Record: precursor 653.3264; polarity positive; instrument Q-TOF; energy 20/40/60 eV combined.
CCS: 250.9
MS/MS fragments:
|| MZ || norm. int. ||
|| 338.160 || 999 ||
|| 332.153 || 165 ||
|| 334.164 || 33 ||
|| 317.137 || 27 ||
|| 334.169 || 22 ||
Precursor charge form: [2M+Na]+. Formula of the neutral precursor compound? C16H21N5O2. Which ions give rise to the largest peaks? 338.160 C16H21N5NaO2+.
